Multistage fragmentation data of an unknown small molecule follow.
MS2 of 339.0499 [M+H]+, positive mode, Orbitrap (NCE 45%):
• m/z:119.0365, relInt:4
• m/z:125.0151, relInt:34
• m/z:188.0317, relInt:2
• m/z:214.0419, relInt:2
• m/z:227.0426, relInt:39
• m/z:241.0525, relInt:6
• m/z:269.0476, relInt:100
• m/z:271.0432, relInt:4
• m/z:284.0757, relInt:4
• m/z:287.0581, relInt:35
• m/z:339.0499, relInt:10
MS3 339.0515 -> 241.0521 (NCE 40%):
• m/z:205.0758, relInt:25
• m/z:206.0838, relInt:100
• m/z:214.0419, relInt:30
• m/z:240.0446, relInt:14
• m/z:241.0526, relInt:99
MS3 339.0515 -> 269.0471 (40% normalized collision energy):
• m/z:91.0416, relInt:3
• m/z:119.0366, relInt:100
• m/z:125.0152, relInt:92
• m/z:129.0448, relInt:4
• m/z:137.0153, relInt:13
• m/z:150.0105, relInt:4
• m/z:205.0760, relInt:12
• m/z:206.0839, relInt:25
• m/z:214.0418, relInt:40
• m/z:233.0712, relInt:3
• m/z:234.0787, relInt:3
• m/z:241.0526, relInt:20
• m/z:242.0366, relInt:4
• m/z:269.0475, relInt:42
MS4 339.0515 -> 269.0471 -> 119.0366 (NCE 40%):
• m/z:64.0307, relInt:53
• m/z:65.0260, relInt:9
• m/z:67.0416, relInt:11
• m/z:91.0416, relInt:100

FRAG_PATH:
C16H11ClF3N2O+ -(C2HF3O)-> C14H10ClN2+
C16H11ClF3N2O+ -(CHF3)-> C15H10ClN2O+
FORMULA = C16H10ClF3N2O
SMILES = O=C(c1nc(Cc2ccc(Cl)cc2)n2ccccc12)C(F)(F)F
NAME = 1-[3-(4-chlorobenzyl)imidazo[1,5-a]pyridin-1-yl]-2,2,2-trifluoroethanone
